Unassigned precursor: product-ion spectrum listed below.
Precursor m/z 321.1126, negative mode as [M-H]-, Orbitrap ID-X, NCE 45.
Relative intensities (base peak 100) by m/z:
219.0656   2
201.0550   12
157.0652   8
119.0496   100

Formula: C20H18O4
Name: Isobavachromene
Smiles: CC1(C)C=Cc2c(ccc(C(=O)C=Cc3ccc(O)cc3)c2O)O1
Main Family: Moraceae
